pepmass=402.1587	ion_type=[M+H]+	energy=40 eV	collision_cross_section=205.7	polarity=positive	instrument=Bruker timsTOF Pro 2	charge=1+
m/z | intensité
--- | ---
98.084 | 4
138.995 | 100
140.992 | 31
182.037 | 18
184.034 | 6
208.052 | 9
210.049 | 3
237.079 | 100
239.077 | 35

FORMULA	C21H24ClN3O3
SMILES	c1ccc(Cl)c(C(=O)N2CCN(CCC(=O)Nc3ccccc3OC)CC2)c1
